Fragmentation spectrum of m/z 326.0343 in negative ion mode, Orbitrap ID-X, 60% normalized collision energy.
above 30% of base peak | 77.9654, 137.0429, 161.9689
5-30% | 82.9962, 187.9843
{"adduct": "[M-H]-", "formula": "C14H17NO2S3", "smiles": "Cc1ccccc1CSCCNS(=O)(=O)c1cccs1"}
